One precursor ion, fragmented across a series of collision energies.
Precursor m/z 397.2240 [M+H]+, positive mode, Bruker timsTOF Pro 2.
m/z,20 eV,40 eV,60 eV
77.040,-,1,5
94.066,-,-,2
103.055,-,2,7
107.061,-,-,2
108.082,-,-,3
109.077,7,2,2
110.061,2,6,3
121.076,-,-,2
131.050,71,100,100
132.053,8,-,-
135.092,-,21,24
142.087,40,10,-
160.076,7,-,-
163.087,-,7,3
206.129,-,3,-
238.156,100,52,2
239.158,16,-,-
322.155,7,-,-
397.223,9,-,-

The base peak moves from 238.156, C12H20N3O2+, at the lowest energy to 131.050, C9H7O+, at the highest.
1. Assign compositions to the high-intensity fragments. 238.156 C12H20N3O2+; 142.087 C7H12NO2+; 135.092 C8H11N2+; 131.050 C9H7O+
2. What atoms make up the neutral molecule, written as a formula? C22H28N4O3
3. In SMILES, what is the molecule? C(NCC1CC(=O)N(CCOC)C1c1cnn(C)c1C)c1cc2ccccc2o1
